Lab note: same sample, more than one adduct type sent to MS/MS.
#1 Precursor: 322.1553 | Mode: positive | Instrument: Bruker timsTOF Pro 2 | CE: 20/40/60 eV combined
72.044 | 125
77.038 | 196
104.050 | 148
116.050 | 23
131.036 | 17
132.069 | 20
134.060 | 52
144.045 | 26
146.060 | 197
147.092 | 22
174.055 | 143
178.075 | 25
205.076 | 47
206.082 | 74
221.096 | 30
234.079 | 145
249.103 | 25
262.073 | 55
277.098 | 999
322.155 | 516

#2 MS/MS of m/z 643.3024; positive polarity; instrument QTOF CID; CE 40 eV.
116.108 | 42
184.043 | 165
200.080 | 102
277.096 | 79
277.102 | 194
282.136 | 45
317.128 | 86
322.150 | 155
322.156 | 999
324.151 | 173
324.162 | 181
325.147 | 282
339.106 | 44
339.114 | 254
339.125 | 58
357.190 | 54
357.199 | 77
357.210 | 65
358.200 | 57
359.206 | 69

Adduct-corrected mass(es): 321.1480 from 322.1553 as [M+H]+, 321.1476 from 643.3024 as [2M+H]+.
{"formula": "C19H19N3O2", "fragments": "from the [M+H]+ precursor, 277.098 C17H13N2O2+, 234.079 C15H10N2O+, 206.082 C14H10N2+, 77.038 C6H5+, 72.044 C3H6NO+", "smiles": "COc1ccc(-c2nn(-c3ccccc3)cc2C(=O)N(C)C)cc1"}
